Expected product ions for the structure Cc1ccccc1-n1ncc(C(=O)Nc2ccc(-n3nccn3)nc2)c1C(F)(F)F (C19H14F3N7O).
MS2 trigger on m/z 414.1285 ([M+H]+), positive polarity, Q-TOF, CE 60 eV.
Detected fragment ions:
over 30%: 118.041 / 253.058 [C12H8F3N2O+] / 233.052 [C12H7F2N2O+] / 145.051 [C7H5N4+]
5 to 30%: 205.058 [C11H7F2N2+] / 161.047 / 185.051 [C11H6FN2+] / 183.056 [C11H7N2O+] / 108.056 / 257.082 [C16H9N4+] / 155.060 [C10H7N2+] / 178.047 / 230.071 / 203.061 / 91.054 [C7H7+] / 136.051 / 135.068 / 225.063 [C11H8F3N2+] / 277.088 / 245.082 [C15H9N4+]
Ion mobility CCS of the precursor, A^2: 195.5
